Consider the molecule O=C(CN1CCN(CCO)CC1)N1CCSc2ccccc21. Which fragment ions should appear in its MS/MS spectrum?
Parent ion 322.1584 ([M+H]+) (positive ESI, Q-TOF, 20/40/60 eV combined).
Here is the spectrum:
strong (>30%): 100.0764 [C5H10NO+] 143.1187 [C7H15N2O+] 322.1588 [C16H24N3O2S+]
medium (5-30%): 70.0654 [C4H8N+] 97.0766 [C5H9N2+] 98.0845 [C5H10N2+] 141.0489 [C6H9N2S+] 184.0547
weak (<5%): 128.0950 [C6H12N2O+] 142.0477 158.0755 168.0232
CCS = 176.9
